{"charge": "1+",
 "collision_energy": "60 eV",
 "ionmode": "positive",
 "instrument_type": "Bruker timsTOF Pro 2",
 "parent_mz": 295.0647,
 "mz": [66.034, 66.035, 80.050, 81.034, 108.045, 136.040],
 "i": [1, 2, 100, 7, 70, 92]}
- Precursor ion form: [M+H]+
- What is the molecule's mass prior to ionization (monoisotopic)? 294.0571
- Which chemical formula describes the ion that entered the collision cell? C14H13ClFN2O2+
- Fragment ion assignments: 136.040 C7H6NO2+, 80.050 C5H6N+
- Assign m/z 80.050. C5H6N+
- Identify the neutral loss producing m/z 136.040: C7H7ClFN
- Which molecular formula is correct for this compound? C14H12ClFN2O2
- What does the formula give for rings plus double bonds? 9
- Substructures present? amide; benzene ring; pyridine; aryl fluoride; aryl chloride
- Write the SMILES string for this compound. [nH]1c(C)ccc(C(=O)N(C)c2ccc(F)c(Cl)c2)c1=O
